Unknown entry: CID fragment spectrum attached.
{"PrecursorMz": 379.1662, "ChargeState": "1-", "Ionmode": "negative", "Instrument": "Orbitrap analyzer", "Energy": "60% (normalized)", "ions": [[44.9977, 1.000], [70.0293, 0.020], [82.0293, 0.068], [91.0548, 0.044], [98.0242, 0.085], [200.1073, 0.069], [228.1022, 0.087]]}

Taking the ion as [M+HCOO]-, the neutral mass is 379.1662 - 44.9982 = 334.1680 Da.
Formula: C21H22N2O2, -0.4 ppm, RDBE 12 (one of 20 candidates at 5 ppm).
Top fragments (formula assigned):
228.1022 C14H14NO2-, loss of C8H9NO2
200.1073 C13H14NO-, loss of C9H9NO3
98.0242 C4H4NO2-, loss of C18H19NO2
91.0548 C7H7-, loss of C15H16N2O4
82.0293 C4H4NO-, loss of C18H19NO3
All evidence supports C21H22N2O2 with the connectivity O=C(NCC1CC1c1ccccc1)C1CC(=O)N(c2ccccc2)C1.
